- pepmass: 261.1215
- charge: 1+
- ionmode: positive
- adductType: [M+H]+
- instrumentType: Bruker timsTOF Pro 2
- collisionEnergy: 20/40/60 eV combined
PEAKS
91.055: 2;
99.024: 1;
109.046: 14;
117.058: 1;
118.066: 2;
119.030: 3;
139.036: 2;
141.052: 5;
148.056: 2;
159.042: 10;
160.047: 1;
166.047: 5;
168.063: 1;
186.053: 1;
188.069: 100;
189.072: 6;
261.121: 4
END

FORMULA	C12H15F3N2O
NAME	N-ethyl-2-{[2-methyl-3-(trifluoromethyl)phenyl]amino}acetamide
SMILES	CCNC(=O)CNc1cccc(C(F)(F)F)c1C
